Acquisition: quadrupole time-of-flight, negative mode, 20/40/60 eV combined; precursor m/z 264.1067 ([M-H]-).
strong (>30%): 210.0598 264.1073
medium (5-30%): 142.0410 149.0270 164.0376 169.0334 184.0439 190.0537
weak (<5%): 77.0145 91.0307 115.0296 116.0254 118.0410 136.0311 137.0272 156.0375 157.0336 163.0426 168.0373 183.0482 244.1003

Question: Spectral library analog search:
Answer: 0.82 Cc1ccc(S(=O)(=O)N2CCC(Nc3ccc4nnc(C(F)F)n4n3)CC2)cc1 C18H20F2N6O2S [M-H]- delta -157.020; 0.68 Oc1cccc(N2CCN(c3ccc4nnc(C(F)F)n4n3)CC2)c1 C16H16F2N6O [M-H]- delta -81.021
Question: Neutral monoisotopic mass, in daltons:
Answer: 265.1139
Question: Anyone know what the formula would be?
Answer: C12H13F2N5
Question: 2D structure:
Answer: FC(F)c1nnc2ccc(NC3CC=CCC3)nn12
